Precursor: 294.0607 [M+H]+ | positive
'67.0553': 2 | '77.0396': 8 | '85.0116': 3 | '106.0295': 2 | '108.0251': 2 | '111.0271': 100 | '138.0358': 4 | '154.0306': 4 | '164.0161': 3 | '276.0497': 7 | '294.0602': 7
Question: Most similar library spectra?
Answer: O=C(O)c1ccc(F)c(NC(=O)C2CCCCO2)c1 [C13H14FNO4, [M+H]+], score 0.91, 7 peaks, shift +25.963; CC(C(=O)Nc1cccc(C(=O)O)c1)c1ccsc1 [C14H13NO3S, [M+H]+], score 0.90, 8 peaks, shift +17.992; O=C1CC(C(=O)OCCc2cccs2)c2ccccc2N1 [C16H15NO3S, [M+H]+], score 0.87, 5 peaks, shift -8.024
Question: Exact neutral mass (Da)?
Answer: 293.0522
Question: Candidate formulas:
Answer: C7H12FN7OS2 (+1.9 ppm), C14H12FNO3S (+4.2 ppm), C9H10F3N5OS (-8.2 ppm), C7H9F2N7O2S (+9.5 ppm); 50 CHNOPSFCl formulas within 10 ppm
Question: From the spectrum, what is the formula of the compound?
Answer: C14H12FNO3S
Question: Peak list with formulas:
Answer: 276.0497 C14H11FNO2S+, 154.0306 C7H5FNO2+, 138.0358 C7H5FNO+
Question: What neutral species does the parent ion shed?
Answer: H2O (water) to 276.0497
Question: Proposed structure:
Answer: CC(C(=O)Nc1cc(C(=O)O)ccc1F)c1ccsc1
Question: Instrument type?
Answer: Bruker timsTOF Pro 2
Question: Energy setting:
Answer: stepped 20/40/60 eV
